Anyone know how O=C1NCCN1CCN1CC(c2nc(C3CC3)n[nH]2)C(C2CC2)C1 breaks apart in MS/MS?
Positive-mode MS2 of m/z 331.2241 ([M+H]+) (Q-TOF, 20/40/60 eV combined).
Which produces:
strong (>30%): 113.0714 331.2250
medium (5-30%): 70.0654 71.0605
weak (<5%): 190.1349 219.1612 245.1759 329.2089
CCS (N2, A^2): 183.2
